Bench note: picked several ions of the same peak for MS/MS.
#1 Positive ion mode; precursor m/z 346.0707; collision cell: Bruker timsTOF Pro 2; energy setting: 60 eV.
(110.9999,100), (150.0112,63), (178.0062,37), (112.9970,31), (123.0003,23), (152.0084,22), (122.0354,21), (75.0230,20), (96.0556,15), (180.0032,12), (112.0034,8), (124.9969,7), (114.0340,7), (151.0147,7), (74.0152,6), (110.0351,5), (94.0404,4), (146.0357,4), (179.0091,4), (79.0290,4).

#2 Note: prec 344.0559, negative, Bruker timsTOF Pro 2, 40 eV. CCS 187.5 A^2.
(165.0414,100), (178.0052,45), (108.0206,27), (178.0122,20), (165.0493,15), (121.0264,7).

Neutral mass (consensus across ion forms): 345.0634 from 346.0707 as [M+H]+, 345.0632 from 344.0559 as [M-H]-
Give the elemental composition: C15H12ClN5O3. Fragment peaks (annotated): from the [M+H]+ precursor, 178.0062 C9H5ClNO+; 150.0112 C8H5ClN+; 122.0354 C5H4N3O+; 110.9999 C6H4Cl+; 75.0230 C6H3+. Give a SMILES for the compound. c1(-c2cc(C(=O)Nc3ccn(CC(N)=O)n3)on2)cccc(Cl)c1. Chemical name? N-[1-(carbamoylmethyl)-1H-pyrazol-3-yl]-3-(3-chlorophenyl)-1,2-oxazole-5-carboxamide.
